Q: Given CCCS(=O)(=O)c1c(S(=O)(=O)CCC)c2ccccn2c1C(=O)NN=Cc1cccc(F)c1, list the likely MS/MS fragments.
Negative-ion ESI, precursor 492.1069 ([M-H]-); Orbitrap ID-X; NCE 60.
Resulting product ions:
Medium, 5-30%: 48.975 [HOS-] / 73.029 / 107.017 [C3H7O2S-] / 109.045 / 116.050 / 135.036 / 137.051 / 158.096 / 232.006 / 247.030 / 354.046 [C15H16NO5S2-]. Large, 30-100%: 63.962 [O2S-] / 89.039 [C7H5-] / 105.001 / 180.011 / 222.058 [C11H12NO2S-].
